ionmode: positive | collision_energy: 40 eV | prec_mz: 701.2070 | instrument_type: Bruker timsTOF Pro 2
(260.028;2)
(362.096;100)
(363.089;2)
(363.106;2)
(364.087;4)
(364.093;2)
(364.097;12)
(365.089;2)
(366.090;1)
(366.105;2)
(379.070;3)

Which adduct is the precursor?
[2M+Na]+
Neutral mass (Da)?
339.1075
Neutral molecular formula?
C15H21N3O2S2
Groups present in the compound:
thioether, thiophene, pyrimidine
Any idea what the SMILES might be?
Cc1sc2nc(SCCOC3CCCCO3)nc(N)c2c1C
